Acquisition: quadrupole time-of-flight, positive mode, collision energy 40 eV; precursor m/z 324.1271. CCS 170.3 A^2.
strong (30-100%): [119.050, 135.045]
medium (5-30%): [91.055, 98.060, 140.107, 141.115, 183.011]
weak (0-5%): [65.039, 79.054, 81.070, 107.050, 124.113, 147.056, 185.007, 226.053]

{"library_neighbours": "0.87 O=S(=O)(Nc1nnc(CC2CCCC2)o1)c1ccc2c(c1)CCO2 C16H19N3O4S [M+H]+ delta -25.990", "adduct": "[M+H]+", "formula": "C16H21NO4S", "diagnostic_ions": "91.055 = benzyl/tropylium", "smiles": "O=S(=O)(c1ccc2c(c1)CCO2)N1CCOC2CCCCC21"}
